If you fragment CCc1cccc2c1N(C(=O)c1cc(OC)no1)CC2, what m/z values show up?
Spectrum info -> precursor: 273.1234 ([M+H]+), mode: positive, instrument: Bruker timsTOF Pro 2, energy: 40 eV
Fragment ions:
m/z = 174.092; 173.074; 161.084; 159.069; 158.097; 156.082; 147.105; 146.098; 146.062; 145.053; 143.074; 132.082; 131.073; 130.067; 128.051; 126.020; 118.066; 117.059; 98.025; 91.055
norm. int. = 12; 9; 10; 12; 11; 33; 41; 45; 53; 11; 9; 68; 14; 22; 100; 38; 94; 40; 11; 15
label = C11H12NO+; -; C10H11NO+; C10H9NO+; C11H12N+; C11H10N+; C10H13N+; C10H12N+; C9H8NO+; C9H7NO+; C10H9N+; C9H10N+; C9H9N+; C9H8N+; C9H6N+; C5H4NO3+; C8H8N+; C8H7N+; C4H4NO2+; C7H7+
